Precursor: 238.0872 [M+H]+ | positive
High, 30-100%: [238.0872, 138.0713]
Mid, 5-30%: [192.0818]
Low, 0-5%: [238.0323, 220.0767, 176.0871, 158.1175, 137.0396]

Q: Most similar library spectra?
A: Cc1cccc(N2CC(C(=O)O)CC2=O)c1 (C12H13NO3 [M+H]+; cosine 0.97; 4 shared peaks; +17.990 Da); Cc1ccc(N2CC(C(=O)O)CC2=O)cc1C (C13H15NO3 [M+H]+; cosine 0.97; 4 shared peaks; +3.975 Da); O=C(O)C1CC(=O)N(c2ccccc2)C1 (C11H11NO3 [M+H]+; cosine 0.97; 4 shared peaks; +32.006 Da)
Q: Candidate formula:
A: C12H12FNO3
Q: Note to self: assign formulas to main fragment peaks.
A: 220.0767 C12H11FNO2+, 192.0818 C11H11FNO+, 138.0713 C8H9FN+
Q: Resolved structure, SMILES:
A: Cc1ccc(N2CC(C(=O)O)CC2=O)cc1F
Q: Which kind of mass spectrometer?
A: Orbitrap ID-X
Q: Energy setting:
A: NCE 20
